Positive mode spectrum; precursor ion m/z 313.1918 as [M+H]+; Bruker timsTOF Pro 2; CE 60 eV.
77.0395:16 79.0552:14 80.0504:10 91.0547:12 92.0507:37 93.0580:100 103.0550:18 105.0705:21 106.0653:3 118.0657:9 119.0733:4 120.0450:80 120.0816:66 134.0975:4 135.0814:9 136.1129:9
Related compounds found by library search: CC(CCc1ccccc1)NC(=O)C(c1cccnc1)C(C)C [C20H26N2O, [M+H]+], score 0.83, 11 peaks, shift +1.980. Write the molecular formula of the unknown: C19H24N2O2. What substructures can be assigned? amide, methoxy, benzene ring, pyridine. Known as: N-[2-(4-methoxyphenyl)ethyl]-3-methyl-2-(pyridin-4-yl)butanamide. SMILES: COc1ccc(CCNC(=O)C(c2ccncc2)C(C)C)cc1.
